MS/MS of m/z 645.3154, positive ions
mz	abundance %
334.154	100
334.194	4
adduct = [2M+Na]+
neutral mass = 311.1634
formula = C18H21N3O2
instrument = Bruker timsTOF Pro 2
collision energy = 20/40/60 eV combined
ccs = 241.0
